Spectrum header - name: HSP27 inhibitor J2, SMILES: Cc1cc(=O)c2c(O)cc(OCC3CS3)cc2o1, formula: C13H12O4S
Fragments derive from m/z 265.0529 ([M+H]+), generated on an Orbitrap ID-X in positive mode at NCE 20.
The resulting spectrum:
44.9793  0.035; 73.0105  1.000; 193.0498  0.050; 205.0500  0.042; 223.0066  0.095; 231.0659  0.045; 265.0537  0.696
